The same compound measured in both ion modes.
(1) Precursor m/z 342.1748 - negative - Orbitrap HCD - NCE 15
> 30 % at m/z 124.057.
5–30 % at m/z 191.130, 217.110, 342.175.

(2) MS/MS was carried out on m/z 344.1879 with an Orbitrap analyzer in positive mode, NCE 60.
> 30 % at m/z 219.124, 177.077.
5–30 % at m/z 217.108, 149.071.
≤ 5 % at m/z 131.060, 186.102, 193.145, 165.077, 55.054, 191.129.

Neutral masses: 343.1821 from 342.1748 as [M-H]-; 343.1806 from 344.1879 as [M+H]+.
Based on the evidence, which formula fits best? C18H22FN5O
For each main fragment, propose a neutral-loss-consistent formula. from the [M-H]- precursor, 217.110 C11H13N4O-; 191.130 C10H15N4-; 124.057 C7H7FN-
Translate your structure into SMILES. Cc1ccc(NC(=O)Nc2c(C)nc(N3CCCC3)nc2C)cc1F
